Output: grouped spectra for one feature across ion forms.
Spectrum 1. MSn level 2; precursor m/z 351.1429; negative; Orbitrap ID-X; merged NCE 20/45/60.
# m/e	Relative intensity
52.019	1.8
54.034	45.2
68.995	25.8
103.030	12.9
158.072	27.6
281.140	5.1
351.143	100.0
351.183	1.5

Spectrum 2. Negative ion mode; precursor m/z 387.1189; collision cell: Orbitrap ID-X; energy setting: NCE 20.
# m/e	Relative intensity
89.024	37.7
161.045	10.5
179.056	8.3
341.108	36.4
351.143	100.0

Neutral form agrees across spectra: 352.1502 from 351.1429 as [M-H]-, 352.1495 from 387.1189 as [M+Cl]-.
Q: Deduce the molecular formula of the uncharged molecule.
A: C17H19F3N4O
Q: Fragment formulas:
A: from the [M-H]- precursor, 281.140 C16H17N4O-, 158.072 C9H8N3-, 68.995 CF3-
Q: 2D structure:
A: Cn1nc(-c2cccnc2)cc1C(=O)NC1(C(F)(F)F)CCCCC1
